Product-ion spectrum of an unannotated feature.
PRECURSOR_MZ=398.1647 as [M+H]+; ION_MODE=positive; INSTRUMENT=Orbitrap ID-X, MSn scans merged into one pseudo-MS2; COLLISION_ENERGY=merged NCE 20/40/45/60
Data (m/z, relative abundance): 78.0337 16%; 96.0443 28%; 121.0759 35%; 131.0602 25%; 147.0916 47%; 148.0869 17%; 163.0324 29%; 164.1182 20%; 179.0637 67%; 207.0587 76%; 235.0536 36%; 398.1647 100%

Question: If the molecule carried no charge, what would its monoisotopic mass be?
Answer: 397.1572
Question: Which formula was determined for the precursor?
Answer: C20H24N5O2S+
Question: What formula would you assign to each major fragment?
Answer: 235.0536 C11H11N2O2S+; 207.0587 C10H11N2OS+; 179.0637 C9H11N2S+; 163.0324 C8H7N2S+; 147.0916 C9H11N2+; 131.0602 C8H7N2+; 121.0759 C7H9N2+; 96.0443 C5H6NO+
Question: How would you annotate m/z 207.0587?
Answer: C10H11N2OS+
Question: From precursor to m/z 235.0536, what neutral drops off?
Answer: C9H13N3
Question: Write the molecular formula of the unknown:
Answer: C20H23N5O2S
Question: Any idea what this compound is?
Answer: 1-{4-OXO-4-[4-(PYRIDIN-2-YL)PIPERAZIN-1-YL]BUTYL}-1H,2H,3H-PYRIDO[2,3-B][1,4]THIAZIN-2-ONE
Question: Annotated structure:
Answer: N1(c2ccccn2)CCN(C(=O)CCCN2C(=O)CSc3ncccc32)CC1
